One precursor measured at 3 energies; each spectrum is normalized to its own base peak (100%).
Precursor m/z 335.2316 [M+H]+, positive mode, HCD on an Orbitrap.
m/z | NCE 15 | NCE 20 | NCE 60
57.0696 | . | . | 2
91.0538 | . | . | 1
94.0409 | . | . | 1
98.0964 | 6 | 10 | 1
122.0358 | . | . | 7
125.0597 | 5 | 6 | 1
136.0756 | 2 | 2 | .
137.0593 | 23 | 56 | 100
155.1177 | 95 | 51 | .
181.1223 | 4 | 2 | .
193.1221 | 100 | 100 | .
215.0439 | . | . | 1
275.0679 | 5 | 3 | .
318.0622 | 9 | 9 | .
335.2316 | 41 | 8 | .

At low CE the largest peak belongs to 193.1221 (C12H17O2+); by high CE, 137.0593 (C8H9O2+) is largest.
Q: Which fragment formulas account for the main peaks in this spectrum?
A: 193.1221 C12H17O2+, 155.1177 C8H15N2O+, 137.0593 C8H9O2+, 98.0964 C6H12N+
Q: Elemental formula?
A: C19H30N2O3
Q: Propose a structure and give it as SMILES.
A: CCCCOc1ccc(CNC(=O)NC2CCCCC2)cc1OC
